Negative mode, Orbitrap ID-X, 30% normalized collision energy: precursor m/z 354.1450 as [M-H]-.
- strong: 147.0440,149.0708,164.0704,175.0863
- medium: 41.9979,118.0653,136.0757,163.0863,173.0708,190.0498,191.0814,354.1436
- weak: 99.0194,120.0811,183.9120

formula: C19H21N3O4
groups: carboxylic acid; amide; benzene ring
smiles: O=C(Cn1nc2c(cc1=O)CCCC2)NC(Cc1ccccc1)C(=O)O
